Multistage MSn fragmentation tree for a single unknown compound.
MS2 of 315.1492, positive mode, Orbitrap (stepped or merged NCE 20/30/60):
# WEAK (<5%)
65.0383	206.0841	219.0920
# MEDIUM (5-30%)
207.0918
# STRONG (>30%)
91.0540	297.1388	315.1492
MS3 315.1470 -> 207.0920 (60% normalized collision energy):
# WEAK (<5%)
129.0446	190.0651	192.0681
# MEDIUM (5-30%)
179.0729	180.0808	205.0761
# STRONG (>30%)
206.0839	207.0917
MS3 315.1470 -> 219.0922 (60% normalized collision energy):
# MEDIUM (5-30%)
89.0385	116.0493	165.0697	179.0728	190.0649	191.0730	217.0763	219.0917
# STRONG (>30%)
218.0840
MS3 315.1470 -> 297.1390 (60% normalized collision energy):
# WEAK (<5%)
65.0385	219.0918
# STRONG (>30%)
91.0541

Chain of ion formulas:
C21H19N2O+ -(C7H8O)-> C14H11N2+
C21H19N2O+ -(C6H8O)-> C15H11N2+
C21H19N2O+ -(H2O)-> C21H17N2+
1. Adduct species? [M+H]+
2. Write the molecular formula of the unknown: C21H18N2O
3. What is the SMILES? c1ccccc1C(O)c1nc2ccccc2n1Cc1ccccc1
